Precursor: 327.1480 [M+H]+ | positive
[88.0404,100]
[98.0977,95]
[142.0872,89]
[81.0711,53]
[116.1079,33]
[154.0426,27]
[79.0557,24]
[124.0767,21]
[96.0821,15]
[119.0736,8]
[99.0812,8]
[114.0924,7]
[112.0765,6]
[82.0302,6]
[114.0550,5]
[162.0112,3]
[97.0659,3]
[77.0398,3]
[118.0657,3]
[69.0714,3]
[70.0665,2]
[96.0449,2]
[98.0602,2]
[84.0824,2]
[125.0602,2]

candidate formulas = C16H23ClN2O3 (+3.1 ppm), C11H24Cl2N6O (+5.7 ppm), C11H20F6N2O2 (-6.7 ppm), C9H20ClFN8O2 (+7.8 ppm); 44 CHNOPSFCl formulas within 10 ppm
formula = C16H23ClN2O3
smiles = COC(CNC(=O)N1CCCC(CO)C1)c1cccc(Cl)c1
name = N-[2-(3-chlorophenyl)-2-methoxyethyl]-3-(hydroxymethyl)piperidine-1-carboxamide
instrument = Bruker timsTOF Pro 2
collision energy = 40 eV
ccs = 169.8
